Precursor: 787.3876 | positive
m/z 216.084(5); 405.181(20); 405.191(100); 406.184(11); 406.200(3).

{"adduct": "[2M+Na]+", "neutral_mass": "382.2005", "formula": "C21H26N4O3", "rdbe": "11", "instrument": "Bruker timsTOF Pro 2", "collision_energy": "60 eV", "ccs": "290.8"}
